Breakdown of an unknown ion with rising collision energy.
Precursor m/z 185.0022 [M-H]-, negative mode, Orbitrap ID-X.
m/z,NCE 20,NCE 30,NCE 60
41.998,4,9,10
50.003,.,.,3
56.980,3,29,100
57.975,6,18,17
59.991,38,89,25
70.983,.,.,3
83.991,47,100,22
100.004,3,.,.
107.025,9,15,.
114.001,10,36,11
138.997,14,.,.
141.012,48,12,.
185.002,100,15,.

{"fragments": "141.012 C5H5N2OS-; 138.997 C5H3N2OS-; 114.001 C4H4NOS-; 83.991 C3H2NS-; 41.998 CNO-", "formula": "C6H6N2O3S", "smiles": "O=C(O)CNC(=O)c1cscn1"}
